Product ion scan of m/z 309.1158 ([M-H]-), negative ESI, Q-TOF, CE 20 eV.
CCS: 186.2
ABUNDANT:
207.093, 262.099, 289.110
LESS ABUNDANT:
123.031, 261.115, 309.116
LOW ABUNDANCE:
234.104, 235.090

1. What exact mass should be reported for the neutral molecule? 310.1230
2. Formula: C17H15FN4O
3. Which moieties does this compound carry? amide; benzene ring; aryl fluoride
4. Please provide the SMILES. Cc1ccc(-c2ccc(C(=O)NCc3nnc[nH]3)c(F)c2)cc1
